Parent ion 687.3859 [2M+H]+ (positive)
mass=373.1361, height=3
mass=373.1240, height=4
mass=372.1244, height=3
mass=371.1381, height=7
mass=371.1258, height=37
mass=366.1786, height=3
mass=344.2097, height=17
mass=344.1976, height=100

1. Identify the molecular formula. C19H25N3O3
2. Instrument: Bruker timsTOF Pro 2
3. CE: 20 eV
4. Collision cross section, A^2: 252.9
